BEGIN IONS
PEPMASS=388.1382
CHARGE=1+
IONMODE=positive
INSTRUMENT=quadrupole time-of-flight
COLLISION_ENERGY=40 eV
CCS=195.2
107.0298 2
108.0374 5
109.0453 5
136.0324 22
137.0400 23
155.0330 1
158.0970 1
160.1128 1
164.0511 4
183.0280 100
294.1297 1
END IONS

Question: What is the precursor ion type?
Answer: [M+H]+
Question: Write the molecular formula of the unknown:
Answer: C21H22FNO3S
Question: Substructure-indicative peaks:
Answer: 109.0453 = fluorobenzyl
Question: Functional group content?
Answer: carboxylic acid, amide, thioether, benzene ring, piperidine, aryl fluoride
Question: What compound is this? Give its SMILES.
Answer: CSCc1cc(C(=O)N2CCC(C(=O)O)(c3ccccc3)CC2)ccc1F
